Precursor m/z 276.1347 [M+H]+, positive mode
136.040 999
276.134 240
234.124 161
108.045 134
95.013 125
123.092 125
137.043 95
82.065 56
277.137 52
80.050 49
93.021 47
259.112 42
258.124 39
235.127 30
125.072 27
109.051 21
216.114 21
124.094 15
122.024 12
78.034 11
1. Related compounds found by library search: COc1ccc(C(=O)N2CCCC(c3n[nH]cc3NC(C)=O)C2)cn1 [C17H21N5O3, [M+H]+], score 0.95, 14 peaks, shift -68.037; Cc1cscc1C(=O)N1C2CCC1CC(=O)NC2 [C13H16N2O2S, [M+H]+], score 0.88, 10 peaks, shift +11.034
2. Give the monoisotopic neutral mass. 275.1270
3. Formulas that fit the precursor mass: C6H19ClFN7O2 (+0.5 ppm), C14H17N3O3 (+1.6 ppm), C11H21ClF3NO (+3.8 ppm), C10H21F3NO2P (+4.4 ppm), C8H19F2N3O5 (-6.7 ppm); 16 CHNOPSFCl formulas within 10 ppm
4. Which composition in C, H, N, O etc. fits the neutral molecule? C14H17N3O3
5. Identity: 9-(6-methoxypyridine-3-carbonyl)-3,9-diazabicyclo[4.2.1]nonan-4-one
6. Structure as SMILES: COc1ccc(C(=O)N2C3CCC2CC(=O)NC3)cn1
7. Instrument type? Bruker timsTOF Pro 2
8. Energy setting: 20/40/60 eV combined
9. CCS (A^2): 163.0
